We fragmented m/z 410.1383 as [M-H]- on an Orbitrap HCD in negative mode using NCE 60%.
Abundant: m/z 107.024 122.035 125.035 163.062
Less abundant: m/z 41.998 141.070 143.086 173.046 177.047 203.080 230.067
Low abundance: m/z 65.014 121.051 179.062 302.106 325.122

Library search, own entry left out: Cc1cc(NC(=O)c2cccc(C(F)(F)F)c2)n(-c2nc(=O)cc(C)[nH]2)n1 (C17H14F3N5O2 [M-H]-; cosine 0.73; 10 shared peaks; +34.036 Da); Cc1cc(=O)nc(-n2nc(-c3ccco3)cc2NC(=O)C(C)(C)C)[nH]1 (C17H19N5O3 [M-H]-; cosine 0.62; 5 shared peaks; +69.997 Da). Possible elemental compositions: C20H30NO2PS2 (0.0 ppm), C21H22ClN5O2 (-1.5 ppm), C17H28F2NO4PS (+2.7 ppm); 75 CHNOPSFCl formulas within 5 ppm. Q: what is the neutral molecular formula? C21H22ClN5O2. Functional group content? amide; benzene ring; pyrazole; pyrimidine; aryl chloride. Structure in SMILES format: C1CCCC1(C(=O)Nc1cc(C)nn1-c1nc(=O)cc(C)[nH]1)c1ccc(Cl)cc1.
